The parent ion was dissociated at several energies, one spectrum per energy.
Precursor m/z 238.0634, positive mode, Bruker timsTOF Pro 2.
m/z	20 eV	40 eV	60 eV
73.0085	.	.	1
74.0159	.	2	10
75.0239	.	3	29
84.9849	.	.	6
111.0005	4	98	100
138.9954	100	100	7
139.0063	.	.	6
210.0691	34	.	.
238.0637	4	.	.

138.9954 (C7H4ClO+) dominates at low energy and 111.0005 (C6H4Cl+) at high energy.
So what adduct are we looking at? [M+H-CH3OH]+
Peak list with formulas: 210.0691 C11H13ClNO+; 138.9954 C7H4ClO+; 111.0005 C6H4Cl+; 75.0239 C6H3+; 74.0159 C6H2+
Suggest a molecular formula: C13H16ClNO3
Top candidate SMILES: COC(=O)C(C)(C)CNC(=O)c1cccc(Cl)c1
